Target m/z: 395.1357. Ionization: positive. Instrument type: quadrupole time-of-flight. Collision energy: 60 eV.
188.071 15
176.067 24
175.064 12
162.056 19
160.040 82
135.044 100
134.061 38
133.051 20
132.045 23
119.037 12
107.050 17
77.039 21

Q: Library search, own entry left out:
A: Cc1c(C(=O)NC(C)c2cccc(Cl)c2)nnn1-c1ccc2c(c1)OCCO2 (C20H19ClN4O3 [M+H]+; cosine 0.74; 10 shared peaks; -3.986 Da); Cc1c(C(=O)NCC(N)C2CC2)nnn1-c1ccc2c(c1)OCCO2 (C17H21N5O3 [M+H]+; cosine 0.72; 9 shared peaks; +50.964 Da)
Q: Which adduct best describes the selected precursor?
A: [M+H]+
Q: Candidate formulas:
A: C11H20FN8O5P (+1.5 ppm), C20H18N4O5 (+1.8 ppm), C16H24ClFN2O6 (-5.8 ppm), C17H25Cl2F5 (+7.8 ppm); 164 CHNOPSFCl formulas within 10 ppm
Q: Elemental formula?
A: C20H18N4O5
Q: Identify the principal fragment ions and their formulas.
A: 160.040 C9H6NO2+, 135.044 C8H7O2+, 134.061 C8H8NO+, 132.045 C8H6NO+, 77.039 C6H5+
Q: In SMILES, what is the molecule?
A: Cc1c(C(=O)NCc2cccc(C(=O)O)c2)nnn1-c1ccc2c(c1)OCCO2
